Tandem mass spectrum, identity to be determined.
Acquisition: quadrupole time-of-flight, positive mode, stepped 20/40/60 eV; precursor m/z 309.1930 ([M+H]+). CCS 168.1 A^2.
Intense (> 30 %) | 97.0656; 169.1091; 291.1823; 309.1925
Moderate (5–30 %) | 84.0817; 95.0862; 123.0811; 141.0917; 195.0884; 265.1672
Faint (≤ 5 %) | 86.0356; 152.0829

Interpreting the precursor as [M+H]+ gives M = 309.1930 - 1.0073, i.e. 308.1857 Da.
Note: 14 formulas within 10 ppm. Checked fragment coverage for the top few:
C12H25FN4O4 -0.8 ppm, 100%
C13H29N2O4P -2.5 ppm, 98%
C15H24N4O3 +2.9 ppm, 100%
C9H25N8O2P +6.2 ppm, 94%
C10H22F2N8O -8.9 ppm, 93%
Tied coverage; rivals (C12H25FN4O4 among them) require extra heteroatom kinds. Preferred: C15H24N4O3, +2.9 ppm, RDBE 6.
Interpreting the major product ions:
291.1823 C15H23N4O2+, loss of water (H2O)
265.1672 C13H21N4O2+, loss of C2H4O
195.0884 C8H11N4O2+, loss of C7H14O
169.1091 C7H13N4O+, loss of C8H12O2
141.0917 C8H13O2+, loss of C7H12N4O
123.0811 C8H11O+, loss of C7H14N4O2
97.0656 C6H9O+, loss of C9H16N4O2
95.0862 C7H11+, loss of C8H14N4O3
84.0817 C5H10N+, loss of C10H15N3O3; tetrahydropyridinium (piperidine type)
Annotated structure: 4-[1-(2,4,5-trimethyloxolane-3-carbonyl)piperidin-4-yl]-4,5-dihydro-1H-1,2,4-triazol-5-one (C15H24N4O3), CC1OC(C)C(C(=O)N2CCC(n3cn[nH]c3=O)CC2)C1C
